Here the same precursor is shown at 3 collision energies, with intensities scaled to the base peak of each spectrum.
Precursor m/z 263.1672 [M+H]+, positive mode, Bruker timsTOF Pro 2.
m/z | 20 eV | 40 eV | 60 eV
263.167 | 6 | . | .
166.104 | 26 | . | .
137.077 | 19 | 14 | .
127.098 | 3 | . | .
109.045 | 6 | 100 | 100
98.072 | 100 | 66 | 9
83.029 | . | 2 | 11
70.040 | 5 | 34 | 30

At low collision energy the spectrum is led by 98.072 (C4H8N3+); at high energy, 109.045 (C7H6F+) takes over.
{"formula": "C14H19FN4", "smiles": "CCn1cnnc1CNC(C)Cc1ccc(F)cc1"}
